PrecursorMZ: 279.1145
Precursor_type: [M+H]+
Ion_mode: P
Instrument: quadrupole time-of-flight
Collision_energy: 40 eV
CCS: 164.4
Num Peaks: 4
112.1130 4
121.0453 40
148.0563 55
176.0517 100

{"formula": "C14H15FN2O3", "fragments": "176.0517 C10H7FNO+, 148.0563 C9H7FN+", "rdbe": "8", "groups": "carboxylic acid; amide; benzene ring; indole; aryl fluoride", "name": "3-[(6-fluoro-4-methyl-1H-indol-2-yl)formamido]-2-methylpropanoic acid", "smiles": "Cc1cc(F)cc2[nH]c(C(=O)NCC(C)C(=O)O)cc12"}
